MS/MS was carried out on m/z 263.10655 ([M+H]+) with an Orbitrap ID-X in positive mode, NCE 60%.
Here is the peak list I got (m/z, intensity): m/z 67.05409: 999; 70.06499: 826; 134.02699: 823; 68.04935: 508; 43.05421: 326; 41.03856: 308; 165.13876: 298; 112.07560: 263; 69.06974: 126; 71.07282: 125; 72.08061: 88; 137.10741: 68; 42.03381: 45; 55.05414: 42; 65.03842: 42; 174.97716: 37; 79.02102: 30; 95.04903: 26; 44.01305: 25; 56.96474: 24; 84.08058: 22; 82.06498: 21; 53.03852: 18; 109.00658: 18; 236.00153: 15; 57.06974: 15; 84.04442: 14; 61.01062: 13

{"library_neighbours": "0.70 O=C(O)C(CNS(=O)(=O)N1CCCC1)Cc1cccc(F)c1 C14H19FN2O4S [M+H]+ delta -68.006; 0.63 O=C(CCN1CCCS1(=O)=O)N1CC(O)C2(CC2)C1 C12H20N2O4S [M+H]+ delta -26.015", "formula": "C10H18N2O4S", "fragments": "134.02699 C4H8NO2S+, 70.06499 C4H8N+, 68.04935 C4H6N+, 67.05409 C5H7+, 43.05421 C3H7+", "smiles": "O=C(O)C1CCC(NS(=O)(=O)N2CCCC2)C1"}
